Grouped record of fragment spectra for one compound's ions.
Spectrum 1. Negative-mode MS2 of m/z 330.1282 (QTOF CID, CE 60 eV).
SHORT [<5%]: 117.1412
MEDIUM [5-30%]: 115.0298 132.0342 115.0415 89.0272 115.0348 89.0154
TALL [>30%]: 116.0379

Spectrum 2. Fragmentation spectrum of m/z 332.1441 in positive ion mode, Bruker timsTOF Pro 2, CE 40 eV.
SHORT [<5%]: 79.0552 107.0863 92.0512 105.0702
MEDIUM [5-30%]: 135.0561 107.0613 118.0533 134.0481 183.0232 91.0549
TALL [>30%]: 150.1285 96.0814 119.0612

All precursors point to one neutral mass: 331.1355 from 330.1282 as [M-H]-; 331.1368 from 332.1441 as [M+H]+.
- What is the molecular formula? C17H21N3O2S
- MS2 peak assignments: from the [M+H]+ precursor, 150.1285 C10H16N+, 119.0612 C7H7N2+, 118.0533 C7H6N2+, 96.0814 C6H10N+, 91.0549 C7H7+
- Molecular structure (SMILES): Cc1ncc(S(=O)(=O)N2CCCC3(CC=CCC3)C2)cc1C#N
